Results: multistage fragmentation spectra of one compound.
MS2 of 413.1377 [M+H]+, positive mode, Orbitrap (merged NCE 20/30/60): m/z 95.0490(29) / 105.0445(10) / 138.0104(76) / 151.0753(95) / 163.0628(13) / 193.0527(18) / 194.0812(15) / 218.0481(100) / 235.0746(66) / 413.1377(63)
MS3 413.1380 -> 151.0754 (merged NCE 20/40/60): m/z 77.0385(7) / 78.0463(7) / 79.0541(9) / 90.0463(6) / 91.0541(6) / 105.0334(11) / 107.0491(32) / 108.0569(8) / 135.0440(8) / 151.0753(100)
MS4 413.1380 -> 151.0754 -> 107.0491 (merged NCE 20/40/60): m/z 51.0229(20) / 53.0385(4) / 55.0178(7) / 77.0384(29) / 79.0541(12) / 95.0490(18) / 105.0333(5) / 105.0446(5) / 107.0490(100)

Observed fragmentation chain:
C21H22ClN4O3+ -(C12H11ClN4O)-> C9H11O2+ -(C2H4O)-> C7H7O+
Formula	C21H21ClN4O3
Smiles	COc1ccc(CC(=O)NN=Cc2c(C)nn(-c3ccccc3)c2Cl)cc1OC
